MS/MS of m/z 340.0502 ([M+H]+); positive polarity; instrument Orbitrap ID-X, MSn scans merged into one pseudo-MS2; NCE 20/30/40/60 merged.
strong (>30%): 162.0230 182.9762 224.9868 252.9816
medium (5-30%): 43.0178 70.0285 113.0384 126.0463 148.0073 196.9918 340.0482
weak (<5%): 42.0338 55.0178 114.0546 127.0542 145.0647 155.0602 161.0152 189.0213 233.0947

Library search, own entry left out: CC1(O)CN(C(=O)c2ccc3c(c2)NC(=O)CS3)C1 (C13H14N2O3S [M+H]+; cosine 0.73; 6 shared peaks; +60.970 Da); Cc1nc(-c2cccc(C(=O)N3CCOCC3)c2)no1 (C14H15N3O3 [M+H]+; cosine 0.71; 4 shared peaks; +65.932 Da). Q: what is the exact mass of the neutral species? 339.0429. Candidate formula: C16H15Cl2NO3. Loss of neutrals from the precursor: C4H9NO (morpholine) to 252.9816. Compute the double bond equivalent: 9. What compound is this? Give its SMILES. Cc1oc(-c2ccc(Cl)cc2Cl)cc1C(=O)N1CCOCC1.
